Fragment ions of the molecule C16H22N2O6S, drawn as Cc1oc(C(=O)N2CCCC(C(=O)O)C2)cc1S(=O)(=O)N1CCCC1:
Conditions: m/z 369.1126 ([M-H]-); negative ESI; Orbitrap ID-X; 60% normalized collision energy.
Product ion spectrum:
<peaks>
214.0546[1000]
143.9887[488]
100.9702[369]
81.0344[164]
80.0266[185]
67.0187[148]
65.0031[909]
56.9802[199]
</peaks>
